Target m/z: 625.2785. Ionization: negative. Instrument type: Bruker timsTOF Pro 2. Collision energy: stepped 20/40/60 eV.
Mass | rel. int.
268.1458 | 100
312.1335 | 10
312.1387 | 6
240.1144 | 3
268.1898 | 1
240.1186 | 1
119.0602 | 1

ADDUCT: [2M-H]-
FORMULA: C17H19N3O3
FRAGMENTS: 312.1335 C17H18N3O3-, 268.1458 C16H18N3O-, 240.1144 C14H14N3O-
GROUPS: carboxylic acid, amide, benzene ring, pyrazole
SMILES: CCn1cc(C(=O)Nc2ccc(CC(=O)O)cc2)c(C2CC2)n1
